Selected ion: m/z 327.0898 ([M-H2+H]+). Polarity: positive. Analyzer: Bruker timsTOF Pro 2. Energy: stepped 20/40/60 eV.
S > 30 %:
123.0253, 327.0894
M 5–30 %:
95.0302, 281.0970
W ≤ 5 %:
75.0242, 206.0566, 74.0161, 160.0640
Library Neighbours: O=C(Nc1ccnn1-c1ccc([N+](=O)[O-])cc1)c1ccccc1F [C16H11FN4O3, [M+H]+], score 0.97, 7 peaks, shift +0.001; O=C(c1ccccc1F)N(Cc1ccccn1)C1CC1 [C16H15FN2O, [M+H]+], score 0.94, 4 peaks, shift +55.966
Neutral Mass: 328.0990
Candidate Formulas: C15H18ClFN2O3 (-2.5 ppm), C11H13F5N4O2 (+7.0 ppm), C15H21ClN2O2S (-9.3 ppm); 69 CHNOPSFCl formulas within 10 ppm
Formula: C15H18ClFN2O3
Fragments: 123.0253 C7H4FO+; 95.0302 C6H4F+
Smiles: O=C(O)CCCN1CCN(C(=O)c2c(F)cccc2Cl)CC1
